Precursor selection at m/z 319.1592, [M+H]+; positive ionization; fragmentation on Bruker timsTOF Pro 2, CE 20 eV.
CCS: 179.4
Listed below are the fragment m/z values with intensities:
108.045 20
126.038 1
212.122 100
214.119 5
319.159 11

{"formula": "C16H22N4OS", "smiles": "C(c1csc(CC)n1)N1CCN(C(=O)c2c[nH]cc2C)CC1", "name": "1-[(2-ethyl-1,3-thiazol-4-yl)methyl]-4-(4-methyl-1H-pyrrole-3-carbonyl)piperazine"}
